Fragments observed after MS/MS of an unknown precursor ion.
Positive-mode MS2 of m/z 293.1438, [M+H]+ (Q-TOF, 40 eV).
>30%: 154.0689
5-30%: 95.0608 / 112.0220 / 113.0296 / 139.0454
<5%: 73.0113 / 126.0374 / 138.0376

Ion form [M+H]+; neutral M computed as 293.1438 - 1.0073 = 292.1365.
Accurate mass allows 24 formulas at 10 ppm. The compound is C14H20N4OS (+2.5 ppm, 7 rings plus double bonds).
Working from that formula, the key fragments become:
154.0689 C8H12NS+, loss of C6H9N3O
139.0454 C7H9NS+, loss of C7H12N3O
126.0374 C6H8NS+, loss of C8H13N3O
95.0608 C5H7N2+, loss of C9H14N2OS
Solution: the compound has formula C14H20N4OS and SMILES CCC(C)(NC(=O)C(C)n1cccn1)c1nc(C)cs1.
